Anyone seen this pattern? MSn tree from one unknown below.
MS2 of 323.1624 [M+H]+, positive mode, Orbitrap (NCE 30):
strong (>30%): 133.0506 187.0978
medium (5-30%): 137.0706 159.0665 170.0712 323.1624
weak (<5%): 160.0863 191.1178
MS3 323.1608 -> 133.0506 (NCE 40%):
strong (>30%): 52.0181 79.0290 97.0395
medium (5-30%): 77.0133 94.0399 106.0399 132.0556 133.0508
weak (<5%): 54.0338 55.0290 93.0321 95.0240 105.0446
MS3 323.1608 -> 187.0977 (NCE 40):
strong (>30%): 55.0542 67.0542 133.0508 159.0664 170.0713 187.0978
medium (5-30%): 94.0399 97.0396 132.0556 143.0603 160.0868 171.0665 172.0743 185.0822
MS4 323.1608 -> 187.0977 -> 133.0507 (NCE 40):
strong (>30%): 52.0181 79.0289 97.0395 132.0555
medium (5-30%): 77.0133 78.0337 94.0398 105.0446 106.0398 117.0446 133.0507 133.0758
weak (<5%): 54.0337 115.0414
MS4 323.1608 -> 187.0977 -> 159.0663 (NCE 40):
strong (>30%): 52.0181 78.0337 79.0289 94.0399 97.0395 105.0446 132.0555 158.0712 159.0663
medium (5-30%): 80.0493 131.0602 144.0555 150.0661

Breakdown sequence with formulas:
C17H19N6O+ -(C11H14N2O)-> C6H5N4+
C17H19N6O+ -(C7H8N2O)-> C10H11N4+ -(C4H6)-> C6H5N4+
C17H19N6O+ -(C7H8N2O)-> C10H11N4+ -(C2H4)-> C8H7N4+
FORMULA	C17H18N6O
SMILES	n1ccnc(N2CCC(COc3ccc(C4CC4)nn3)C2)c1C#N
